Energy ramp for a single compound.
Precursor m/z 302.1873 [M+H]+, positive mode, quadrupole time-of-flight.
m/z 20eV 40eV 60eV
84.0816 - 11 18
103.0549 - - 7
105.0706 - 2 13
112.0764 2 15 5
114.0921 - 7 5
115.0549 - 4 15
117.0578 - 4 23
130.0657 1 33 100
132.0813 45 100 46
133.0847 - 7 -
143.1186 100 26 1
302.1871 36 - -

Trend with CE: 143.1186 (C7H15N2O+) dominant early, 130.0657 (C9H8N+) dominant late.
1. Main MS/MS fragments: 143.1186 C7H15N2O+; 132.0813 C9H10N+; 130.0657 C9H8N+; 117.0578 C8H7N+; 115.0549 C9H7+; 112.0764 C6H10NO+; 105.0706 C8H9+; 84.0816 C5H10N+
2. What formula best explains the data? C17H23N3O2
3. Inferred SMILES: CNC(=O)C1CCCN(C(=O)C2Cc3ccccc3CN2)C1
